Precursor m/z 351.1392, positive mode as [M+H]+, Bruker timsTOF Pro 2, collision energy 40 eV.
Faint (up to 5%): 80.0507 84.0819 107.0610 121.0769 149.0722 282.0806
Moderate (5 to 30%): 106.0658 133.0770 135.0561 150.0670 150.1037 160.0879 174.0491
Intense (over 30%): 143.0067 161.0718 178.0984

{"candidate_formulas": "C17H20ClFN4O (+2.7 ppm), C9H21F3N6O3S (-8.2 ppm), C8H24Cl2N8O3 (-8.3 ppm), C15H14N10O (-9.4 ppm); 80 CHNOPSFCl formulas within 10 ppm", "formula": "C17H20ClFN4O", "fragments": "174.0491 C8H10ClFN+; 161.0718 C9H9N2O+; 150.0670 C7H8N3O+; 143.0067 C7H5ClF+; 135.0561 C7H7N2O+", "diagnostic_ions": "84.0819 = tetrahydropyridinium (piperidine type)", "rdbe": "9", "smiles": "CN(Cc1ccc(F)cc1Cl)C(=O)c1cn[nH]c1C1CCCCN1", "name": "N-[(2-chloro-4-fluorophenyl)methyl]-N-methyl-5-(piperidin-2-yl)-1H-pyrazole-4-carboxamide"}
